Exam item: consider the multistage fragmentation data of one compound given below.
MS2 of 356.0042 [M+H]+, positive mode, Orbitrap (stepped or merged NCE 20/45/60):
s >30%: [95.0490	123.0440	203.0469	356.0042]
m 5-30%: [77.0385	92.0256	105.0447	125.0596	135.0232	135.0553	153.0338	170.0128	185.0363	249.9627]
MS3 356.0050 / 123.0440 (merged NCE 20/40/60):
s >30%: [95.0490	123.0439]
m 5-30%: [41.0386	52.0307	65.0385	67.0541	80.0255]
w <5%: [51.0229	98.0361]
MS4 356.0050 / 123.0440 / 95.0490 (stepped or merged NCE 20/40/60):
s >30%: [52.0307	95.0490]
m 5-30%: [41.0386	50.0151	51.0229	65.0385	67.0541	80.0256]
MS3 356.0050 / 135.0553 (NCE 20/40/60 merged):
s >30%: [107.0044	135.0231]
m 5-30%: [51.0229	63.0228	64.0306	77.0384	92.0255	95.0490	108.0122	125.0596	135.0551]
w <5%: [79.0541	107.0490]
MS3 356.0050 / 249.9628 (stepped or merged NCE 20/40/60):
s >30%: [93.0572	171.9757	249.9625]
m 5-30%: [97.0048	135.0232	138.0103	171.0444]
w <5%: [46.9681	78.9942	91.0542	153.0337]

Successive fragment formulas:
C14H16BrNO3P+, minus C7H9BrNOP gives C7H7O2+, minus CO gives C6H7O+
C14H16BrNO3P+, minus C7H6O gives C7H10BrNO2P+
Which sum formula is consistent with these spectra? C14H15BrNO3P. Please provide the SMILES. COc1ccc(OP(C)(=O)Nc2cccc(Br)c2)cc1.
